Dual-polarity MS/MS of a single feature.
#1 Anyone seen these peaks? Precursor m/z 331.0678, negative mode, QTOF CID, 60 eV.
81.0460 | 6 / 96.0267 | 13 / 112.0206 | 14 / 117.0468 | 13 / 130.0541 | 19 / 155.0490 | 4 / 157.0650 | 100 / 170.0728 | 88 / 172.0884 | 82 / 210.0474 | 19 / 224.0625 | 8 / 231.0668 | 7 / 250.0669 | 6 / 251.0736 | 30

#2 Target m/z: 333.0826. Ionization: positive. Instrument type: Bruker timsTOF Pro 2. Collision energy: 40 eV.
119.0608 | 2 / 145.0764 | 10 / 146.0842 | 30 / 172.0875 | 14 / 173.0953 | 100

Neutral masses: 332.0751 from 331.0678 as [M-H]-, 332.0753 from 333.0826 as [M+H]+.
Q: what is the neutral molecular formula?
C15H13FN4O2S
Fragment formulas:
from the [M+H]+ precursor, 145.0764 C9H9N2+
What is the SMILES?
c1ncc(F)cc1S(=O)(=O)Nc1cccc(-c2nccn2C)c1
